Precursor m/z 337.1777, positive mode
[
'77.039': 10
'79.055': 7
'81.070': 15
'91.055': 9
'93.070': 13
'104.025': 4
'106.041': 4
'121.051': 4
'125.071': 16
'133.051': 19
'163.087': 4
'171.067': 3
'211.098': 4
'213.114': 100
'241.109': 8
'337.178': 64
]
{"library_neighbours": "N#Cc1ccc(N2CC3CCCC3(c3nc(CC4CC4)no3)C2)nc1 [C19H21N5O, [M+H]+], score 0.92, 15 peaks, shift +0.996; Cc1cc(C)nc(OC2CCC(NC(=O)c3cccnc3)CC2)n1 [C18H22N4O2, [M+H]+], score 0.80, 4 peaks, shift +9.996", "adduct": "[M+H]+", "neutral_mass": "336.1699", "candidate_formulas": "C18H20N6O (+1.7 ppm), C15H21FN6O2 (-1.7 ppm), C17H30ClFOS (+4.3 ppm), C15H30ClN2O2P (-8.7 ppm); 41 CHNOPSFCl formulas within 10 ppm", "formula": "C18H20N6O", "groups": "nitrile; pyrrolidine", "smiles": "N#Cc1cnc(N2CC3CCCC3(c3nc(CC4CC4)no3)C2)cn1", "instrument": "Bruker timsTOF Pro 2", "collision_energy": "stepped 20/40/60 eV", "ccs": "182.8"}
